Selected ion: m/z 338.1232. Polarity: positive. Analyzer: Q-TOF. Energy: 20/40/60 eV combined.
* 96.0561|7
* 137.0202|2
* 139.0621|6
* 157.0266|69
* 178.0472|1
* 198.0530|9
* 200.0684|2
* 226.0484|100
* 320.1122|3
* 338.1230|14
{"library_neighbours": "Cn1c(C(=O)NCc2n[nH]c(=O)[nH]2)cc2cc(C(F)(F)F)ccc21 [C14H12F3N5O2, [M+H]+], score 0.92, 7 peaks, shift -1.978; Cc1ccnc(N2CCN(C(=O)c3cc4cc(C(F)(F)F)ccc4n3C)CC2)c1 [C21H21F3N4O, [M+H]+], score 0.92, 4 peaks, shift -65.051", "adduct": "[M+H]+", "candidate_formulas": "C9H22ClF2N5O2S (+2.5 ppm), C15H14F3N5O (+2.6 ppm), C10H21ClN7O2P (-7.0 ppm); 58 CHNOPSFCl formulas within 10 ppm", "formula": "C15H14F3N5O", "fragments": "226.0484 C11H7F3NO+; 198.0530 C10H7F3N+; 96.0561 C4H6N3+", "smiles": "Cc1nc(CNC(=O)c2cc3cc(C(F)(F)F)ccc3n2C)n[nH]1"}
